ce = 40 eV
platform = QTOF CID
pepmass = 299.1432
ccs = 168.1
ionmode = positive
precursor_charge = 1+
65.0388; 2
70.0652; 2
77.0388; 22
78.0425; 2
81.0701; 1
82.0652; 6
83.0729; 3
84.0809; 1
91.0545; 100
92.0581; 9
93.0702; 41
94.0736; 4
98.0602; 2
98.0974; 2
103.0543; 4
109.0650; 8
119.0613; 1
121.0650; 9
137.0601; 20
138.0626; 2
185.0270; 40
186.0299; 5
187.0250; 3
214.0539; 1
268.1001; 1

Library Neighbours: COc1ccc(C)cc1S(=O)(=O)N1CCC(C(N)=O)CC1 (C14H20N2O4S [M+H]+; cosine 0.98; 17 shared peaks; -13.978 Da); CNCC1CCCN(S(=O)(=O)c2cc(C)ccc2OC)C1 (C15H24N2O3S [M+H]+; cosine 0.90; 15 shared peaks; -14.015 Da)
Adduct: [M+H]+
Neutral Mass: 298.1351
Formula: C14H22N2O3S
Fragments: 185.0270 C8H9O3S+, 121.0650 C8H9O+, 109.0650 C7H9O+, 103.0543 C8H7+, 93.0702 C7H9+, 91.0545 C7H7+, 82.0652 C5H8N+, 77.0388 C6H5+
Diagnostic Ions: 77.0388 = phenyl
Groups: methoxy; secondary amine; sulfonamide; benzene ring; piperidine
Smiles: CNC1CCCN(S(=O)(=O)c2cc(C)ccc2OC)C1
